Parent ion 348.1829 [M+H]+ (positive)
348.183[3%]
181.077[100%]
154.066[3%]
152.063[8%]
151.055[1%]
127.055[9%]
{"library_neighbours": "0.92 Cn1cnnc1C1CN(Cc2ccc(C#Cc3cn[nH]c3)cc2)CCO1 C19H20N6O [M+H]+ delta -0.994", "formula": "C20H21N5O", "fragments": "181.077 C12H9N2+; 154.066 C11H8N+; 152.063 C12H8+; 127.055 C10H7+", "smiles": "Cn1nccc1C1OCCC1NCc1ccc(C#Cc2cn[nH]c2)cc1", "instrument": "Bruker timsTOF Pro 2", "collision_energy": "20/40/60 eV combined", "ccs": "201.8"}
